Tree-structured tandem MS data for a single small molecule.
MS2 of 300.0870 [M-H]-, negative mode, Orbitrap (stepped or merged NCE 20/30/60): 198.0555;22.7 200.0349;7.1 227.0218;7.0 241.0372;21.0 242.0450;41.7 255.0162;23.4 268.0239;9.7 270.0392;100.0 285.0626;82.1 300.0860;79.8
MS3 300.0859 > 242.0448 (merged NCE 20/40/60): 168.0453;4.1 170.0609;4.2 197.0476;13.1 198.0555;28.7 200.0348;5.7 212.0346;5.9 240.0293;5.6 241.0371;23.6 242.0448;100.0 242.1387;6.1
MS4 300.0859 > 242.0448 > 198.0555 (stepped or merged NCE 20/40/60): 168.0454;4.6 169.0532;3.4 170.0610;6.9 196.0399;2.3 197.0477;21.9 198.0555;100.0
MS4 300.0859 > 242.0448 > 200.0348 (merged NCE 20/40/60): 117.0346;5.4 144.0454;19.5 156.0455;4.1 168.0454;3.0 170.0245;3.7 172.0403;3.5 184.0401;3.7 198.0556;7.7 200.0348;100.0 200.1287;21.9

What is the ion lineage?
C16H14NO5- -(C3H6O)-> C13H8NO4- -(CO2)-> C12H8NO2-
C16H14NO5- -(C3H6O)-> C13H8NO4- -(C2H2O)-> C11H6NO3-
Question: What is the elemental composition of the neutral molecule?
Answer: C16H15NO5
Question: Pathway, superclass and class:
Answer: Alkaloids > Anthranilic acid alkaloids > Acridone alkaloids
Question: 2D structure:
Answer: COc1cc2c(c(O)c1OC)c(=O)c1cccc(O)c1n2C
Question: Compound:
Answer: 1,5-dihydroxy-2,3-dimethoxy-10-methyl-9-acridone
Question: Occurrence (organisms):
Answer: Pleiospermium alatum, Glycosmis angustifolia, Glycosmis pentaphylla
